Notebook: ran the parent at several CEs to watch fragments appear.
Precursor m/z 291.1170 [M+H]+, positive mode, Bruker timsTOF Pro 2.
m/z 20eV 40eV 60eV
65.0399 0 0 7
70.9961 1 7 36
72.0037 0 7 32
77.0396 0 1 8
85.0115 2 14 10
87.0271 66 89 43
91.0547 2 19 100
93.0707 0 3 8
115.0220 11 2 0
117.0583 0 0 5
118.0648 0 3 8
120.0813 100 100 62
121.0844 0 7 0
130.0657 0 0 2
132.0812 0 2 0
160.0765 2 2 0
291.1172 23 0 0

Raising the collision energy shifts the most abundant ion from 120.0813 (C8H10N+) to 91.0547 (C7H7+).
Which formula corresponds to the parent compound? C15H18N2O2S. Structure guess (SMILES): CSC1(C(=O)N2CC(=O)N(C)c3ccccc3C2)CC1. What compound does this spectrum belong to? 1-methyl-4-[1-(methylsulfanyl)cyclopropanecarbonyl]-2,3,4,5-tetrahydro-1H-1,4-benzodiazepin-2-one.
